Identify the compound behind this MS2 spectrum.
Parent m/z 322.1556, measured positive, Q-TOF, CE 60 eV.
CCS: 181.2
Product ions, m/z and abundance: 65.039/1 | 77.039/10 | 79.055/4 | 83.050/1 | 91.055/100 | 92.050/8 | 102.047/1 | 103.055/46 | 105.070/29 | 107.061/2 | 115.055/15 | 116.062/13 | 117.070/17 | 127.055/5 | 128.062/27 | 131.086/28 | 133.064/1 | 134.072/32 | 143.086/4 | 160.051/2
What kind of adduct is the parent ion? [M+H]+. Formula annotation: C19H19N3O2. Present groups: amide; benzene ring; imidazole. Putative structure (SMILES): c1ccccc1C1(C(=O)Nc2nc3ccccc3[nH]2)CCOCC1.
